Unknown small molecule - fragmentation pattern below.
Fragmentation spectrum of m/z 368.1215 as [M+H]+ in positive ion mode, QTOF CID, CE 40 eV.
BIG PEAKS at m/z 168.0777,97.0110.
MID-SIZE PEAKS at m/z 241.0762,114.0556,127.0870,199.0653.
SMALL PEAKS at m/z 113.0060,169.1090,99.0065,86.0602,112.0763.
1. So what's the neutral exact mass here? 367.1137
2. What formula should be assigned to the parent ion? C15H22N5O2S2+
3. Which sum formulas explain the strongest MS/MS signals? 241.0762 C9H13N4O2S+, 199.0653 C7H11N4OS+, 97.0110 C5H5S+
4. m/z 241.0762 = C9H13N4O2S+
5. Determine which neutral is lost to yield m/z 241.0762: C6H9NS
6. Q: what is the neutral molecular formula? C15H21N5O2S2
7. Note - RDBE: 8
8. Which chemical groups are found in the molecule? amide, aniline nitrogen, thioether, morpholine, thiophene
9. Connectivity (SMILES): CN(Cc1ccsc1)C(=O)CSc1nnc(N2CCOCC2)n1C
